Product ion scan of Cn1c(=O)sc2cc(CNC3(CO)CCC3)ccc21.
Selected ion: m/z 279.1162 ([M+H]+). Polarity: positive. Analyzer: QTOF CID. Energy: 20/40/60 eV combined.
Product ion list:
135.0218 -- 4
136.0106 -- 3
148.0216 -- 48
149.0294 -- 41
150.0365 -- 42
178.0337 -- 100
178.0379 -- 27
187.1290 -- 3
195.0722 -- 3
223.0902 -- 5
CCS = 219.9
